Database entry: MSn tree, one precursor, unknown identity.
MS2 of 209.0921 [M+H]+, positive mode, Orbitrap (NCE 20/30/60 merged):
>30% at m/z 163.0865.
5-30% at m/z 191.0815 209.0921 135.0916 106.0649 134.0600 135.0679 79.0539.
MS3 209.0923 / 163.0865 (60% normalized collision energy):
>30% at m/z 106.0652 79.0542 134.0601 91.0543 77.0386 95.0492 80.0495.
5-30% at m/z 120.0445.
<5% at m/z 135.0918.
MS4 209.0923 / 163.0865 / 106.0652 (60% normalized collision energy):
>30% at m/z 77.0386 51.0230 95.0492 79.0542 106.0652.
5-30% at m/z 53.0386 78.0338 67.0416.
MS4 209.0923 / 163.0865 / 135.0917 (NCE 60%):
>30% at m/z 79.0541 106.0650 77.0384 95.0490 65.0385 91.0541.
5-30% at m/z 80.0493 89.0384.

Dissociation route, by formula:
C10H13N2O3+, minus CH2O2 gives C9H11N2O+, minus C2H3NO gives C7H8N+
C10H13N2O3+, minus CH2O2 gives C9H11N2O+, minus CO gives C8H11N2+
Candidate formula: C10H12N2O3. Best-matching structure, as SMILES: C1CCc2c(cnn(CC(=O)O)c2=O)C1.
